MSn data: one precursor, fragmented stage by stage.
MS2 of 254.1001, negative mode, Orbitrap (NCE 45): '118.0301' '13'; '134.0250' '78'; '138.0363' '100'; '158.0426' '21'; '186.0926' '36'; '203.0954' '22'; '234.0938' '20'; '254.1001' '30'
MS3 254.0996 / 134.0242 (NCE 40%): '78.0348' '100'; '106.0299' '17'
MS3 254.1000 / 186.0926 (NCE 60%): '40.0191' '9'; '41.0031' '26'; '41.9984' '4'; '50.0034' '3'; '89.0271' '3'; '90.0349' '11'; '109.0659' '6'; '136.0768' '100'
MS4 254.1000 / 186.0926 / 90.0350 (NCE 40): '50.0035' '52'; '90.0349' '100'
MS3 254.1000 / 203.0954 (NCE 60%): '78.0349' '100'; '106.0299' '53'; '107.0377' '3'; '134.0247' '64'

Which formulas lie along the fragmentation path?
C13H14F2NO2-, minus C6H10F2 gives C7H4NO2-
C13H14F2NO2-, minus CH2F2O gives C12H12NO-, minus C6H8O gives C6H4N-
C13H14F2NO2-, minus CHF2 gives C12H13NO2-
1. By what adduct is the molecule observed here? [M-H]-
2. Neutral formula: C13H15F2NO2
3. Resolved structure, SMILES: O=C(Nc1ccc(OC(F)F)cc1)C1CCCC1
